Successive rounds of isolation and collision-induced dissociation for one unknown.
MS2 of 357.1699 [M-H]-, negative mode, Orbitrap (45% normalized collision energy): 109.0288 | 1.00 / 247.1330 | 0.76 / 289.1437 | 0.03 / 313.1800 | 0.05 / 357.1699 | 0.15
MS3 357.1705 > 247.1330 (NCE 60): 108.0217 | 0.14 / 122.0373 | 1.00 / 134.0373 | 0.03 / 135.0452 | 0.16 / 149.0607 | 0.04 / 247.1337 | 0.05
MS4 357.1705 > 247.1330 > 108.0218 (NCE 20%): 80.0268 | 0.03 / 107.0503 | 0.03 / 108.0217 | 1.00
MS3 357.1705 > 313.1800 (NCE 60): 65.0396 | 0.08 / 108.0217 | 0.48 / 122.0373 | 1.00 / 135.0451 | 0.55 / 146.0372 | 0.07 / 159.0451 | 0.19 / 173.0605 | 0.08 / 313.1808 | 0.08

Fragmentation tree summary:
C21H25O5- -(C6H6O2)-> C15H19O3- -(C9H15O)-> C6H4O2-
C21H25O5- -(CO2)-> C20H25O3-
{"formula": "C21H26O5", "class": "Organic oxygen compounds / Organooxygen compounds", "smiles": "Oc1ccc(CCCCCCCCC(=O)c2c(O)cccc2O)cc1O", "name": "Malabaricone C"}
